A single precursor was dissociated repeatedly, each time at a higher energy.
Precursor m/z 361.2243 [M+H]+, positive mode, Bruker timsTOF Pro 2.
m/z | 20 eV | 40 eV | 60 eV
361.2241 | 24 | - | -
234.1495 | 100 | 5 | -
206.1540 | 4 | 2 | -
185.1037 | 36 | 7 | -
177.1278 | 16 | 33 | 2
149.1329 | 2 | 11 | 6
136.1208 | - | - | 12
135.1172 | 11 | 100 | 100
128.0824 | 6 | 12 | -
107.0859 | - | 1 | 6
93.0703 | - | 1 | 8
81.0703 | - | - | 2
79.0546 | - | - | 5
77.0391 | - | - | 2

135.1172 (C10H15+) becomes the base peak at high energy, while 234.1495 (C14H20NO2+) holds that role at low energy.
Fragments: 234.1495 C14H20NO2+, 185.1037 C7H13N4O2+, 177.1278 C12H17O+, 149.1329 C11H17+, 135.1172 C10H15+, 128.0824 C5H10N3O+
Formula: C19H28N4O3
Smiles: Cc1noc(C(C)NC(=O)CNC(=O)CC23CC4CC(CC(C4)C2)C3)n1
